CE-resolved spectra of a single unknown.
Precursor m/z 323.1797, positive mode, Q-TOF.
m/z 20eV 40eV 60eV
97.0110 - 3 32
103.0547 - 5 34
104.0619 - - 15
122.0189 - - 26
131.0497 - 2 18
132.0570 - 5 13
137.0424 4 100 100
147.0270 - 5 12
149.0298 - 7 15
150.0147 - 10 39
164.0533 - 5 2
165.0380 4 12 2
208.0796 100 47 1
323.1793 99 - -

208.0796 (C11H14NOS+) rules the low-energy spectrum, and 137.0424 (C8H9S+) rules the high-energy one.
Question: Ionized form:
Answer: [M+H]+
Question: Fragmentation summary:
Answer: 208.0796 C11H14NOS+; 165.0380 C9H9OS+; 150.0147 C8H6OS+; 149.0298 C8H7NS+; 147.0270 C9H7S+; 137.0424 C8H9S+; 122.0189 C7H6S+; 97.0110 C5H5S+
Question: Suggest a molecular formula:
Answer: C17H26N2O2S
Question: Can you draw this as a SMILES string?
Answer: Cc1ccc(C2CC2C(=O)NCCN2CC(C)OC(C)C2)s1
